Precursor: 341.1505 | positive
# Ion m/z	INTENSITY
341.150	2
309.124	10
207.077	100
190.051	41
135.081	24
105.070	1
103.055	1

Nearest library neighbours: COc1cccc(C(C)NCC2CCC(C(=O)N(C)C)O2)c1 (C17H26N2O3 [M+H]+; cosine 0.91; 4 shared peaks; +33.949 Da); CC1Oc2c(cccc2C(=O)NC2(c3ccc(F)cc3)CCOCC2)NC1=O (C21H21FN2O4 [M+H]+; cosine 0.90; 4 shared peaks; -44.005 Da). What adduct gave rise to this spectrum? [M+H]+. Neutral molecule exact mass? 340.1423. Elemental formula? C19H20N2O4. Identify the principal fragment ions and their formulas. 309.124 C18H17N2O3+, 207.077 C10H11N2O3+, 190.051 C10H8NO3+, 135.081 C9H11O+. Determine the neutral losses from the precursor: CH4O (methanol) to 309.124. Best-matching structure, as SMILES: COCC(NC(=O)c1ccc2c(c1)C(=O)NCCO2)c1ccccc1. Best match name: N-(2-methoxy-1-phenylethyl)-5-oxo-2,3,4,5-tetrahydro-1,4-benzoxazepine-7-carboxamide. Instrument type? Bruker timsTOF Pro 2. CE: 20 eV. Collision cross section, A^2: 183.0.
